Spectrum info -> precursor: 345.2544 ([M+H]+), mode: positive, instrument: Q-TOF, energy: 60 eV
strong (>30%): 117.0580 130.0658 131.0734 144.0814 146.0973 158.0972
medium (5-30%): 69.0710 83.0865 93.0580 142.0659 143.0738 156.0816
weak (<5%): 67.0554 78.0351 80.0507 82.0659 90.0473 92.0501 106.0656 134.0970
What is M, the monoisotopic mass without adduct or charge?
344.2464
Which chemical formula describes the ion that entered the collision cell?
C21H33N2O2+
Key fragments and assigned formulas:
158.0972 C11H12N+, 146.0973 C10H12N+, 144.0814 C10H10N+, 143.0738 C10H9N+, 131.0734 C9H9N+, 130.0658 C9H8N+, 117.0580 C8H7N+, 69.0710 C5H9+
Interpret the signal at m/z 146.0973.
C10H12N+
How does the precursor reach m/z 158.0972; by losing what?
C10H21NO2
Which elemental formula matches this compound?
C21H32N2O2
Degrees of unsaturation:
7
Which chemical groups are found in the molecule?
amide, alcohol, pyridine, piperidine
Putative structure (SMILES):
CC1CC(C(=O)N2CCC(O)(Cc3ccccn3)CC2)CC(C)(C)C1
Assigned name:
4-[(pyridin-2-yl)methyl]-1-(3,3,5-trimethylcyclohexanecarbonyl)piperidin-4-ol
